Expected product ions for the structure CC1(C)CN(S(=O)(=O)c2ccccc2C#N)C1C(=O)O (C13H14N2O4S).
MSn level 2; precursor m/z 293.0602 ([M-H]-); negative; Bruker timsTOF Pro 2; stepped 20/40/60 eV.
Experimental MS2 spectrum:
293.0604:2 265.0654:20 249.0706:5 165.9970:3 102.0351:5 99.0454:100
CCS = 163.6
